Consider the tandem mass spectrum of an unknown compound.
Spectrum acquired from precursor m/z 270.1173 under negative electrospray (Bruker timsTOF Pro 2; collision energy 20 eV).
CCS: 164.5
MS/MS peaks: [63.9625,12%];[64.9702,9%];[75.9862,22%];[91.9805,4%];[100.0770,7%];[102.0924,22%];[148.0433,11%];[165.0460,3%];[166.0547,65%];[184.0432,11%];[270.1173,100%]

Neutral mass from [M-H]-: 270.1173 + 1.0073 = 271.1246 Da.
Against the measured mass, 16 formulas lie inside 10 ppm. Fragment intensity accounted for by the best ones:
C11H15F2N5O +0.4 ppm, 56%
C13H21NO3S +1.3 ppm, 83%
C10H22FNO4S -2.9 ppm, 83%
Parsimony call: C13H21NO3S (+1.3 ppm, RDBE 4) beats C10H22FNO4S, which covers the fragments equally but needs more heteroatom kinds.
Product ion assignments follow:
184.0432 C8H10NO2S-, loss of C5H10O
166.0547 C5H12NO3S-, loss of C8H8
148.0433 C5H10NO2S-, loss of C8H10O
102.0924 C5H12NO-, loss of C8H8O2S
75.9862 CH2NOS-, loss of C12H18O2
64.9702 HO2S-, loss of C13H19NO
63.9625 O2S-, loss of C13H20NO
Likely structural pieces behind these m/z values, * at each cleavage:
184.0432 *NS(=O)(=O)Cc1ccccc1C
166.0547 *S(=O)(=O)NCC(O)CCC
148.0433 *C(CCC)CNS(*)(=O)=O
102.0924 *NCC(O)CCC
Identified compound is N-(2-hydroxypentyl)-1-(2-methylphenyl)methanesulfonamide; C13H21NO3S; CCCC(O)CNS(=O)(=O)Cc1ccccc1C
